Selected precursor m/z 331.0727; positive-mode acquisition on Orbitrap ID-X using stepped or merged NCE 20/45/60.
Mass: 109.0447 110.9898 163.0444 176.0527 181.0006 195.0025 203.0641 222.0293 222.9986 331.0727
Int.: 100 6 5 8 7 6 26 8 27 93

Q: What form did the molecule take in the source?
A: [M+H]+
Q: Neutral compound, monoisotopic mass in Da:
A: 330.0661
Q: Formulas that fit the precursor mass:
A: C17H15FN2S2 (-2.0 ppm), C11H14F4N2O3S (-2.1 ppm), C17H7FN6O (-3.4 ppm); 50 CHNOPSFCl formulas within 5 ppm
Q: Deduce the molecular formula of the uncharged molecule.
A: C17H15FN2S2
Q: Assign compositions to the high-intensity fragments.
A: 109.0447 C7H6F+
Q: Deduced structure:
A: Cc1nc(SCc2ccc(F)cc2)c2c3c(sc2n1)CCC3
